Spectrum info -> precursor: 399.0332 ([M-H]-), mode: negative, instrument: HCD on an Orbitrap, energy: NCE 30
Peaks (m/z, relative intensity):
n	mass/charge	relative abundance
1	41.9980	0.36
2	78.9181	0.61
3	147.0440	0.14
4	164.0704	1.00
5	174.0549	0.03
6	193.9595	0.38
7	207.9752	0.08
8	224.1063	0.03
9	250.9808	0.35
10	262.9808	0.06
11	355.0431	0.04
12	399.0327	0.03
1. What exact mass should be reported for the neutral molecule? 400.0423
2. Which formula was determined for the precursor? C19H16BrN2O3-
3. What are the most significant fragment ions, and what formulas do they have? 193.9595 C8H5BrN-, 164.0704 C9H10NO2-, 78.9181 Br-
4. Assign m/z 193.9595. C8H5BrN-
5. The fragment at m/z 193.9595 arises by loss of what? C11H11NO3
6. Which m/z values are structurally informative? 78.9181 = bromide, 41.9980 = cyanate
7. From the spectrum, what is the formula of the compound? C19H17BrN2O3
8. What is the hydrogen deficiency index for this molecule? 12
9. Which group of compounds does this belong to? Organic acids and derivatives > Carboxylic acids and derivatives > Amino acids, peptides, and analogues
10. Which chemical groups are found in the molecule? carboxylic acid; amide; benzene ring; indole; aryl bromide
11. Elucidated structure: O=C(Cn1ccc2c(Br)cccc21)NC(Cc1ccccc1)C(=O)O
